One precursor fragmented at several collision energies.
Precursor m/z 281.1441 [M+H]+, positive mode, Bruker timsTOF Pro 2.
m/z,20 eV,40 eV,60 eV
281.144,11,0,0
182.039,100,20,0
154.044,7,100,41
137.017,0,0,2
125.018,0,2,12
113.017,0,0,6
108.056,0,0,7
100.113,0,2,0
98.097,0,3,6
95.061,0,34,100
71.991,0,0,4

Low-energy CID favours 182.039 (C7H8N3OS+), whereas high-energy CID favours 95.061 (C5H7N2+).
FORMULA: C13H20N4OS
SMILES: Cc1cc(N)nc(SCC(=O)N2CCCCCC2)n1
